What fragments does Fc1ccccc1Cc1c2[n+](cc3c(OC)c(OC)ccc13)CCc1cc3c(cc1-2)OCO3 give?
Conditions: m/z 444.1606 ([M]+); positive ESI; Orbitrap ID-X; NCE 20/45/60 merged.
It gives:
HIGH, >30%: [386.120 [C24H17FNO3+]; 400.136 [C25H19FNO3+]; 428.131 [C26H19FNO4+]; 444.162 [C27H23FNO4+]]
MID, 5-30%: [412.136 [C26H19FNO3+]; 414.115 [C25H17FNO4+]]
